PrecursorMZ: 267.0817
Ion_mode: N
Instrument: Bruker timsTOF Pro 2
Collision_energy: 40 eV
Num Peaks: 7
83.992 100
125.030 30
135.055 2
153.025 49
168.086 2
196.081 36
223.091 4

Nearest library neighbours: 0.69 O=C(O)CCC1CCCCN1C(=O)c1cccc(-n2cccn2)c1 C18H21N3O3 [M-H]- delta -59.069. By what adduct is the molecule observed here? [M-H]-. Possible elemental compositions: C12H16N2O3S (+3.0 ppm), C9H20N2O3S2 (-9.5 ppm), C12H19ClF2S (+9.6 ppm); 29 CHNOPSFCl formulas within 10 ppm. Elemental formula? C12H16N2O3S. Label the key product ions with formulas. 223.091 C11H15N2OS-, 153.025 C7H7NOS-, 83.992 C3H2NS-. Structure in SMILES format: CCCC1(C(=O)O)CCCN1C(=O)c1cncs1.
